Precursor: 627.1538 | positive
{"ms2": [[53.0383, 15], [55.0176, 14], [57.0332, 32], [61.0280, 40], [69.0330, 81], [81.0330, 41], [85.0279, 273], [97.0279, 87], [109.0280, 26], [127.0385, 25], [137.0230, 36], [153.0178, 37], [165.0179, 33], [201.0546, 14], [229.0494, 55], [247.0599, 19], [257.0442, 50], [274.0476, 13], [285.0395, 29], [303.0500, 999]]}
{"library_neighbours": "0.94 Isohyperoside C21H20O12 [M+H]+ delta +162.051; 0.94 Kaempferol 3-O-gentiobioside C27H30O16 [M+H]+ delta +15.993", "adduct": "[M+H]+", "formula": "C27H30O17", "fragments": "303.0500 C15H11O7+; 257.0442 C14H9O5+; 153.0178 C7H5O4+; 97.0279 C5H5O2+; 85.0279 C4H5O2+; 81.0330 C5H5O+; 69.0330 C4H5O+; 61.0280 C2H5O2+", "smiles": "O=c1c(OC2OC(COC3OC(CO)C(O)C(O)C3O)C(O)C(O)C2O)c(-c2ccc(O)c(O)c2)oc2cc(O)cc(O)c12", "name": "Quercetin 3-gentiobioside", "reported_from": "Vicia faba, Vachellia tortilis, Arnica viscosa, Arnica venosa, among others", "instrument": "Orbitrap ID-X", "collision_energy": "60% (normalized)"}
